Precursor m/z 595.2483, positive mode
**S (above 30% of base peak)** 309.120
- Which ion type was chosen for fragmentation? [2M+Na]+
- Neutral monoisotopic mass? 286.1293
- Deduce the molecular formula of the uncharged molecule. C14H17F3N2O
- Instrument: Bruker timsTOF Pro 2
- Collision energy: 40 eV
- CCS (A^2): 229.7
